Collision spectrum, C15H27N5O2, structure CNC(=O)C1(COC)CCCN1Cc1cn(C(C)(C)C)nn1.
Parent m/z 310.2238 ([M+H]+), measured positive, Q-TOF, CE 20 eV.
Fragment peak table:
	110.0970|58 = C7H12N+
	114.0919|104 = C6H12NO+
	141.1030|22 = C7H13N2O+
	155.1189|21 = C8H15N2O+
	163.0890|30
	167.1186|50 = C9H15N2O+
	173.1293|121 = C8H17N2O2+
	185.1294|33 = C9H17N2O2+
	194.1295|23 = C10H16N3O+
	195.1237|150 = C9H15N4O+
	197.1292|26
	222.1357|148 = C10H16N5O+
	226.1556|98
	251.1876|1000 = C13H23N4O+
	254.1618|247 = C11H20N5O2+
	278.1982|38 = C14H24N5O+
	282.2183|67
	310.2243|596 = C15H28N5O2+
CCS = 177.5
